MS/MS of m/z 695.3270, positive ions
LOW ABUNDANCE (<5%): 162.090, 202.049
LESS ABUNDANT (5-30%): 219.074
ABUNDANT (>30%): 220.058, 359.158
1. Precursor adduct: [2M+Na]+
2. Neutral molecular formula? C17H24N2O5
3. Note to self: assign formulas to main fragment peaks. 359.158 C17H24N2NaO5+, 220.058 C9H11NNaO4+, 219.074 C9H12N2NaO3+
4. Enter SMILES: O=C(CCCNC(=O)c1ccco1)NC1CCCCCC1C(=O)O
5. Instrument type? Bruker timsTOF Pro 2
6. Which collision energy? 60 eV
7. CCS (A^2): 258.9
